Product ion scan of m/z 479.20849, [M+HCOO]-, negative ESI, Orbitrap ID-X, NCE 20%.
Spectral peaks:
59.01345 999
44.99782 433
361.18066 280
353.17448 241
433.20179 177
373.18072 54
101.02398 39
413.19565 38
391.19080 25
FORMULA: C24H31FO6
SMILES: CC(=O)OCC(=O)C1(O)C(C)CC2C3CCC4=CC(=O)C=CC4(C)C3(F)C(O)CC21C
NAME: Dexamethasone acetate
